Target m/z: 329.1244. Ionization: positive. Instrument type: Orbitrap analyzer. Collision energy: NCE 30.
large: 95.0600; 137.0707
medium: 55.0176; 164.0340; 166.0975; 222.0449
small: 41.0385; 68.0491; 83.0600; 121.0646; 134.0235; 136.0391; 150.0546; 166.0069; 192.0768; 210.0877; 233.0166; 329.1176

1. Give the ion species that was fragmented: [M+H]+
2. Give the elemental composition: C16H16N4O4
3. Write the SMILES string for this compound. c1c(NC(=O)N2CC(c3nc(C4CC4)no3)C2)ccc2c1OCO2
